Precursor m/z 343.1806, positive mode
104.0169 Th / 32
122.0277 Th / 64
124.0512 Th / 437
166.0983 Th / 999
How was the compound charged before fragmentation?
[M+H]+
Neutral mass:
342.1726
So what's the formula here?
C15H26N4O3S
Molecular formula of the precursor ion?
C15H27N4O3S+
Ring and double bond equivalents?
5
Name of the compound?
7,7-dimethyl-N-[1-methyl-3-(propan-2-yl)-1H-pyrazol-4-yl]-1,1-dioxo-1lambda6,4-thiazepane-4-carboxamide
Which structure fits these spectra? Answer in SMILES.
CC(C)c1nn(C)cc1NC(=O)N1CCC(C)(C)S(=O)(=O)CC1
Instrument:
Bruker timsTOF Pro 2
Which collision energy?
40 eV
CCS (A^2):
183.2
